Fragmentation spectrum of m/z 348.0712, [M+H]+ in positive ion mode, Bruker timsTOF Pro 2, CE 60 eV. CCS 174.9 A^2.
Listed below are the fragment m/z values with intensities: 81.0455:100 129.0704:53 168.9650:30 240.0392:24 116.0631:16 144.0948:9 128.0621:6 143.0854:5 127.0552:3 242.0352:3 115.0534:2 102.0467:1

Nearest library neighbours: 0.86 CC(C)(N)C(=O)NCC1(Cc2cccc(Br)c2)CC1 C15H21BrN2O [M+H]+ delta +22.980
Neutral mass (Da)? 347.0633
Identify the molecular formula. C16H18BrN3O
Putative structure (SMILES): O=C(Cc1ccn[nH]1)N1CCC(c2ccccc2Br)CC1
